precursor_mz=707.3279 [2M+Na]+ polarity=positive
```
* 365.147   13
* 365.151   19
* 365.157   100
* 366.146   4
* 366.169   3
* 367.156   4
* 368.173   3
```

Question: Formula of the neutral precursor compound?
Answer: C18H22N4O3
Question: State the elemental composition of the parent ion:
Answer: C36H44N8NaO6+
Question: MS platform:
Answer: Bruker timsTOF Pro 2
Question: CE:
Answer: 20 eV
Question: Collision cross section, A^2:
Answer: 242.3
